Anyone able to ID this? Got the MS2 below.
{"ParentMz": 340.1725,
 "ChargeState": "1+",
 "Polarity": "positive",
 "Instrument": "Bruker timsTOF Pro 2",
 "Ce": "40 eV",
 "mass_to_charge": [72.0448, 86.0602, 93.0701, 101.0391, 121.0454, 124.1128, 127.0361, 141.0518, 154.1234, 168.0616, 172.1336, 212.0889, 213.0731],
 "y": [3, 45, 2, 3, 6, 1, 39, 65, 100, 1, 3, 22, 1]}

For [M+H]+ the neutral molecule weighs 340.1725 - 1.0073 = 339.1652.
10 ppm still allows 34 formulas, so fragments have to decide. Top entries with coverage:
C13H21N7O4 -0.8 ppm, 100%
C15H24F3NO4 -1.5 ppm, 99%
C18H23F2NO3 +1.8 ppm, 100%
C11H26N5O5P -5.7 ppm, 97%
C14H19F2N7O +9.8 ppm, 100%
Fragment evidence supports C18H23F2NO3 and C13H21N7O4 equally; accepted formula C18H23F2NO3 at +1.8 ppm with RDBE 7.
Sub-formulas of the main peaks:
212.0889 C11H12F2NO+, loss of C7H12O2
154.1234 C9H16NO+, loss of C9H8F2O2
141.0518 C8H7F2+, loss of C10H17NO3
127.0361 C7H5F2+, loss of C11H19NO3
86.0602 C4H8NO+, loss of C14H16F2O2
Compound: 3-(2,4-difluorophenyl)-1-[3-(2-hydroxycyclopentyl)morpholin-4-yl]propan-1-one. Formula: C18H23F2NO3. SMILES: O=C(CCc1ccc(F)cc1F)N1CCOCC1C1CCCC1O.
